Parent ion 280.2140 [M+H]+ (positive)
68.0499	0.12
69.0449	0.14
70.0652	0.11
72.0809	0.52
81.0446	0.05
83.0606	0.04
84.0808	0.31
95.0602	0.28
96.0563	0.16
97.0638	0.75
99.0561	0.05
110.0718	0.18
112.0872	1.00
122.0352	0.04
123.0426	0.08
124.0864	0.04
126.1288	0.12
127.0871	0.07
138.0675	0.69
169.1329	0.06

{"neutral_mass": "279.2059", "formula": "C14H25N5O", "diagnostic_ions": "70.0652 = pyrrolinium (proline/pyrrolidine immonium)", "rdbe": "5", "smiles": "CCC(CNC(=O)Nc1cc(C)nn1C)N1CCCC1", "instrument": "Bruker timsTOF Pro 2", "collision_energy": "60 eV", "ccs": "169.5"}
